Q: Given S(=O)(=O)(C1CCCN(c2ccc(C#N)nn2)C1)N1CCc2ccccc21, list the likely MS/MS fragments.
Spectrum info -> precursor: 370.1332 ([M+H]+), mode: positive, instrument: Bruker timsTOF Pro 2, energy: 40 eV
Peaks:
+++ 30-100%	119.073 [C8H9N+], 159.067 [C8H7N4+], 187.098 [C10H11N4+]
++ 5-30%	118.065 [C8H8N+], 133.051 [C6H5N4+], 145.051 [C7H5N4+], 189.112 [C10H13N4+]
+ 0-5%	91.054 [C7H7+], 132.081, 146.059, 173.083 [C9H9N4+], 186.128
